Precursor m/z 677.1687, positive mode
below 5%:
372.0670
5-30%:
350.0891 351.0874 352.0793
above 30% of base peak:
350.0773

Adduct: [2M+Na]+
Neutral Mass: 327.0889
Formula: C13H17N3O5S
Rdbe: 7
Instrument: Bruker timsTOF Pro 2
Collision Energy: 40 eV
Ccs: 233.2
